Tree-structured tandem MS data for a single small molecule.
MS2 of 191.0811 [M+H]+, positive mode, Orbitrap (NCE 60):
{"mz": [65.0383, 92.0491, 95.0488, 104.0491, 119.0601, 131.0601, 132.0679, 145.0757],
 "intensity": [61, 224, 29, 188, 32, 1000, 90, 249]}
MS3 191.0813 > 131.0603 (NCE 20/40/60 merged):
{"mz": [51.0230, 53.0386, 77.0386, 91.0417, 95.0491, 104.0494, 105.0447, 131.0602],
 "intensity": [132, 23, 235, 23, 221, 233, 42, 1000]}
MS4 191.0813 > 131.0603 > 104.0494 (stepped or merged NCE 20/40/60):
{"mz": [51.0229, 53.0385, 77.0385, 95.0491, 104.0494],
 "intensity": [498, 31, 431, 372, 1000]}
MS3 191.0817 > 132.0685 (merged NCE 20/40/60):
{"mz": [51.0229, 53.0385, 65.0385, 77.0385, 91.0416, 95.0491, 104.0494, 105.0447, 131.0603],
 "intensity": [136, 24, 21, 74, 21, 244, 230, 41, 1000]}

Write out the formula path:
C10H11N2O2+ -(C2H4O2)-> C8H7N2+ -(CHN)-> C7H6N+
C10H11N2O2+ -(C2H3O2)-> C8H8N2+
formula: C10H10N2O2
smiles: O=C(O)CCc1nc2ccccc2[nH]1
name: Procodazole
